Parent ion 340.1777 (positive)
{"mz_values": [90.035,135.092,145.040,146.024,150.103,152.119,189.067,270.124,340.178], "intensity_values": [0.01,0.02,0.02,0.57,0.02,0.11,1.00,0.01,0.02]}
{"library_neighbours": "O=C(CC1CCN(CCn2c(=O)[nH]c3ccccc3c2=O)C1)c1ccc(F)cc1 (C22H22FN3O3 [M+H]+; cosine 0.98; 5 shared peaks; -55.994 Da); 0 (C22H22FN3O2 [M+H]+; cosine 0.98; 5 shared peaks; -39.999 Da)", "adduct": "[M+H]+", "candidate_formulas": "C18H21N5O2 (+2.6 ppm), C10H25N7O4S (+4.6 ppm), C15H31ClNO3P (-7.6 ppm), C13H19F2N9 (-8.0 ppm), C23H21N3 (-9.2 ppm); 33 CHNOPSFCl formulas within 10 ppm", "formula": "C18H21N5O2", "precursor_ion": "C18H22N5O2+", "rdbe": "11", "smiles": "O=c1c2ccccc2nc(N2CCC(c3ncc[nH]3)CC2)n1CCO", "instrument": "Bruker timsTOF Pro 2", "collision_energy": "40 eV", "ccs": "174.0"}
